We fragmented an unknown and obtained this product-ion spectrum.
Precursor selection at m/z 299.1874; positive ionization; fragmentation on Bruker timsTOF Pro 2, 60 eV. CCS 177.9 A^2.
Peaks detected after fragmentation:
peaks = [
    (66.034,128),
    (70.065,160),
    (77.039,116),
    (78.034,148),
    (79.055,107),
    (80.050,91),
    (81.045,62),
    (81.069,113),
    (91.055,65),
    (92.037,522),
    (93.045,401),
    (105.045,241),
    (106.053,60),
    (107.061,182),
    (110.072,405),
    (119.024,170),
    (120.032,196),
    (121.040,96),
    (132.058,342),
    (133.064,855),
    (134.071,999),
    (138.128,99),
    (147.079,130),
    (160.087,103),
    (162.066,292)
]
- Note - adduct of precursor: [M+H]+
- Molecular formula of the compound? C17H22N4O
- Any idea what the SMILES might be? Cc1nnc2ccc(C(=O)N3CCCC3C3CCCC3)cn12
